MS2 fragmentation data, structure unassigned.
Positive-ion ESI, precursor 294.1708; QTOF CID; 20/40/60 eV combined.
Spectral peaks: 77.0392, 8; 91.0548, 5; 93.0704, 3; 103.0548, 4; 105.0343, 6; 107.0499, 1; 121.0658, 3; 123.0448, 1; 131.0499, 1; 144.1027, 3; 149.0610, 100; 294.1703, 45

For [M+H]+ the neutral molecule weighs 294.1708 - 1.0073 = 293.1635.
My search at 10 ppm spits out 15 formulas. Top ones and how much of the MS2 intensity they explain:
C16H23NO4 +2.8 ppm, 100%
C14H20FN5O -5.7 ppm, 26%
C16H24ClN3 -8.0 ppm, 23%
The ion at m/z 149.0610 discriminates the candidates: C16H23NO4 gives C9H9O2+, while C14H20FN5O offers no subformula.
Preferred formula C16H23NO4 -- +2.8 ppm, RDBE 6, strongest fragment support.
How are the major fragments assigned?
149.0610 C9H9O2+, loss of C7H15NO2
144.1027 C7H14NO2+, loss of C9H10O2
105.0343 C7H5O+, loss of C9H19NO3
103.0548 C8H7+, loss of C8H17NO4
93.0704 C7H9+, loss of C9H15NO4
91.0548 C7H7+, loss of C9H17NO4; benzyl/tropylium
77.0392 C6H5+, loss of C10H19NO4; phenyl
The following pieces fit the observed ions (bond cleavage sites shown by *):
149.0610 *Cc1cccc2c1OCCO2
144.1027 *N1CC(OC)CC1COC
Record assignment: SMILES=COCC1CC(OC)CN1Cc1cccc2c1OCCO2; formula=C16H23NO4
